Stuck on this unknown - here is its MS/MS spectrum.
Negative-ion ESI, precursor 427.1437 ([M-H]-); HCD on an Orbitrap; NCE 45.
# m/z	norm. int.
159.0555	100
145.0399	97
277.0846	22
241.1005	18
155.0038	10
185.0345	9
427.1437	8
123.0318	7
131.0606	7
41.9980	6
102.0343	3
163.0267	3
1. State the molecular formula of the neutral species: C21H24N4O4S
2. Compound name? N-{4-[butyl(methyl)sulfamoyl]phenyl}-2-(4-oxoquinazolin-3(4H)-yl)acetamide
3. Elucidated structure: CCCCN(C)S(=O)(=O)c1ccc(NC(=O)Cn2cnc3ccccc3c2=O)cc1
